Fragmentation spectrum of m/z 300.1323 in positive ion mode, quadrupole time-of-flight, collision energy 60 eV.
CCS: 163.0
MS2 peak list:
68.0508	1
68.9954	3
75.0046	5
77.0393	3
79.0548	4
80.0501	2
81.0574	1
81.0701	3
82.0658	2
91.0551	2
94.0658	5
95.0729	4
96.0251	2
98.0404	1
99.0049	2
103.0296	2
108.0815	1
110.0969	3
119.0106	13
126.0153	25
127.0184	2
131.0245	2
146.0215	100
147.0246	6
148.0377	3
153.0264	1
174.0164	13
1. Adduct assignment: [M+H]+
2. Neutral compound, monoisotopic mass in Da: 299.1245
3. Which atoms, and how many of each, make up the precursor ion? C14H17F3N3O+
4. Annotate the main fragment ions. 174.0164 C7H3F3NO+; 146.0215 C6H3F3N+; 126.0153 C6H2F2N+; 110.0969 C7H12N+; 95.0729 C6H9N+
5. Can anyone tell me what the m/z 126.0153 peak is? C6H2F2N+
6. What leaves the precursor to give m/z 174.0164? C7H14N2
7. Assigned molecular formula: C14H16F3N3O
8. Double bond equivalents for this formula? 7
9. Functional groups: amide; secondary amine; pyridine; piperidine; trifluoromethyl
10. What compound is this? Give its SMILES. C12(CCNCC1)CC2NC(=O)c1cnccc1C(F)(F)F
11. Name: N-{6-azaspiro[2.5]octan-1-yl}-4-(trifluoromethyl)pyridine-3-carboxamide
